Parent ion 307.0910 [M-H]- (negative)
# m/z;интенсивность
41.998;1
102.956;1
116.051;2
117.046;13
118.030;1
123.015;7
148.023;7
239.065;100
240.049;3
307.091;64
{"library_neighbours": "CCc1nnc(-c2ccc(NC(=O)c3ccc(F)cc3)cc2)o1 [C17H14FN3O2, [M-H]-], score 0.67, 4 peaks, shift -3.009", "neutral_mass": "308.0983", "candidate_formulas": "C18H16N2OS (-0.2 ppm), C12H15F3N2O4 (-0.4 ppm), C7H16ClF3N6O2 (+2.4 ppm), C14H19ClF2O3 (-2.6 ppm); 25 CHNOPSFCl formulas within 5 ppm", "formula": "C18H16N2OS", "smiles": "Cc1ccc2sc(-c3ccc(NC(=O)C4CC4)cc3)nc2c1", "instrument": "Orbitrap ID-X, MSn scans merged into one pseudo-MS2", "collision_energy": "stepped or merged NCE 20/40/60"}
